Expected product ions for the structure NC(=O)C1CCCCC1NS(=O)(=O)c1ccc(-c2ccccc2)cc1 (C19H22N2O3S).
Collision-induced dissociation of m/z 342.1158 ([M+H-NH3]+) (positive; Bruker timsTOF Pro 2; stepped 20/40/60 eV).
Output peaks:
79.054(29) (C6H7+)
81.070(76) (C6H9+)
109.065(100) (C7H9O+)
152.062(43) (C12H8+)
153.070(53) (C12H9+)
216.047(11) (C12H10NOS+)
217.032(32) (C12H9O2S+)
342.115(30) (C19H20NO3S+)
